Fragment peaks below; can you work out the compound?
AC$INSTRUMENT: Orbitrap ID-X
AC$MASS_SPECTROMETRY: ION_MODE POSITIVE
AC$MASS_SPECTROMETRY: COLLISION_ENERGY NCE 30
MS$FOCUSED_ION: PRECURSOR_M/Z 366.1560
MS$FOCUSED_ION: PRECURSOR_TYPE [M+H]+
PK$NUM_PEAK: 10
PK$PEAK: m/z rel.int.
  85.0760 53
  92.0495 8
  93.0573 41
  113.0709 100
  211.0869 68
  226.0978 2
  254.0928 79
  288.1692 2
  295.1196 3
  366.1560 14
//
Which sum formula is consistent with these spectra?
C19H19N5O3
Functional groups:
lactam; secondary amine; benzene ring; pyridine; piperazine
Resolved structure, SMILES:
CN1CC(c2nc(-c3cccc(OCc4cccnc4)c3)no2)NCC1=O
